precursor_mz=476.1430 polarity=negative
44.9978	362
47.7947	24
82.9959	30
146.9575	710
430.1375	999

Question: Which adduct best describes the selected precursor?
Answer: [M+HCOO]-
Question: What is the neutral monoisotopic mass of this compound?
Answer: 431.1450
Question: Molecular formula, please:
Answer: C20H25N5O2S2
Question: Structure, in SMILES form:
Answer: O=S(=O)(c1cccs1)N1CCCC2(C1)Nc1cccnc1N=C2NC1CCCC1
Question: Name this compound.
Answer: (Chimeric precursor selection)
Question: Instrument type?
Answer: Orbitrap ID-X
Question: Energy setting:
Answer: 20% (normalized)
